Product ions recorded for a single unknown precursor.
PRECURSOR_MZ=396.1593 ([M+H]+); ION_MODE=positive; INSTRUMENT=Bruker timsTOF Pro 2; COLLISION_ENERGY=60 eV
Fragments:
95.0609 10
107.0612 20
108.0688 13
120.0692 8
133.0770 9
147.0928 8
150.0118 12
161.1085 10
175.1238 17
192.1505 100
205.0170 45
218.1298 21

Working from [M+H]+: M = 396.1593 - 1.0073 = 395.1520 Da.
formula_candidates=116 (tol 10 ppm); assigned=C21H22ClN5O; error=+1.9 ppm; rdbe=13
Taking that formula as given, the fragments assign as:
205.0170 C10H6ClN2O+, loss of C11H17N3
175.1238 C11H15N2+, loss of C10H8ClN3O
108.0688 C6H8N2+, loss of C15H15ClN3O
107.0612 C6H7N2+, loss of C15H16ClN3O
95.0609 C5H7N2+, loss of C16H16ClN3O
Substructure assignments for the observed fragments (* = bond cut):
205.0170 *C(=O)c1cc(-c2ccccc2Cl)[nH]n1
175.1238 *CC1CCN(c2ccncc2)CC1
95.0609 *N(*)c1ccncc1
Record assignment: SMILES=O=C(NCC1CCN(c2ccncc2)CC1)c1cc(-c2ccccc2Cl)[nH]n1; formula=C21H22ClN5O
